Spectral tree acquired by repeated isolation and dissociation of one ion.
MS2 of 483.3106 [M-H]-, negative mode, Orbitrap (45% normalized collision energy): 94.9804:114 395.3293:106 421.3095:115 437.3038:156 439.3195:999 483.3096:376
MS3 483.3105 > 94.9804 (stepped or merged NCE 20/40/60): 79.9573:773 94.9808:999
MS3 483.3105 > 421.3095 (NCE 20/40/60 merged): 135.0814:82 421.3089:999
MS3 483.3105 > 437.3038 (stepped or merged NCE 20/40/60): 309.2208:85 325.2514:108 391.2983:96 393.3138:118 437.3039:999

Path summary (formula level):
C30H43O5- -(CH2O3)-> C29H41O2-
C30H43O5- -(CH2O2)-> C29H41O3-
{"formula": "C30H44O5", "np_class": "Terpenoids; Triterpenoids; Lupane triterpenoids", "smiles": "C=C(C)C1CCC2(C(=O)O)CCC3(C(=O)O)C(CCC4C5(C)CCC(=O)C(C)(C)C5CCC43C)C12", "reported_from": "Heteropanax fragrans, Gouania microcarpa"}
